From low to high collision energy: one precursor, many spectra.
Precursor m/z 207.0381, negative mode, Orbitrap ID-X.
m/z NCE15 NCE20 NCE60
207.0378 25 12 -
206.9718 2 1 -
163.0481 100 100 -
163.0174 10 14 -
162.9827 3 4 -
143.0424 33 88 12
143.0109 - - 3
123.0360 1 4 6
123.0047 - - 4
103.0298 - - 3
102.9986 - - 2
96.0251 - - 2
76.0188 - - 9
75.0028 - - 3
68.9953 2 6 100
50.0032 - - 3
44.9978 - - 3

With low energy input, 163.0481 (C6H6F3N2-) is the prominent product ion; with high energy input, 68.9953 (CF3-) is.
{"adduct": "[M-H]-", "formula": "C7H7F3N2O2", "smiles": "FC(F)(F)c1cc(C)n(CC(=O)O)n1"}
